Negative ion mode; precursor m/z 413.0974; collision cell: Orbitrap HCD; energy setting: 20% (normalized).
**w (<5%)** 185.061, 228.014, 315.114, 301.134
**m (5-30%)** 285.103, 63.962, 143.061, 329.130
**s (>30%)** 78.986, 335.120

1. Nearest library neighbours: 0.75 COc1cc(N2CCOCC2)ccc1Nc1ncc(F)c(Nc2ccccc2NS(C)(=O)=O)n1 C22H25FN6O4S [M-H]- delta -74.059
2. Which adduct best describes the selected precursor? [M-H]-
3. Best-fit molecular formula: C21H19FN2O4S
4. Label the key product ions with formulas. 335.120 C20H16FN2O2-; 285.103 C19H13N2O-; 78.986 CH3O2S-
5. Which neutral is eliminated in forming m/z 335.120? CH2O2S
6. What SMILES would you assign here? CS(=O)(=O)N(CC(=O)Nc1ccc(Oc2ccccc2)cc1)c1ccccc1F
